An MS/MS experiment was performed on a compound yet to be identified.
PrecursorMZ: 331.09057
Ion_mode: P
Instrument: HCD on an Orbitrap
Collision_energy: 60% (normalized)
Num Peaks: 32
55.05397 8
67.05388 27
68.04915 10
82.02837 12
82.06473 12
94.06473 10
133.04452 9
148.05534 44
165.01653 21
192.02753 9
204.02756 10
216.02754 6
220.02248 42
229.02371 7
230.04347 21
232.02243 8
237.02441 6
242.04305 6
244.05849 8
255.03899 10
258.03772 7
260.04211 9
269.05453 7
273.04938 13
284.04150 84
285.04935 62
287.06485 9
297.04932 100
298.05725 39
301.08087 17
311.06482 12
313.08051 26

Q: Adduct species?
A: [M+H]+
Q: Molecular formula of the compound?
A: C17H15FN2O2S
Q: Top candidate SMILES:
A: O=c1[nH]c(C2CCOCC2)nc2cc(-c3ccc(F)cc3)sc12
